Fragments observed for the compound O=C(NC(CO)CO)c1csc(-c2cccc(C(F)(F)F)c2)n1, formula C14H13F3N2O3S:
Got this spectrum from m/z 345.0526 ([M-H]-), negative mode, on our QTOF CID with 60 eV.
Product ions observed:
dominant [>30%]:
86.0254 [C3H4NO2-] 228.0099 [C10H5F3NS-]
intermediate [5-30%]:
81.9760 [C3NS-] 204.0122 184.0379 84.0093 [C3H2NO2-] 180.9915 271.0123 279.0386
minor [<5%]:
95.0240 170.0221 149.0225
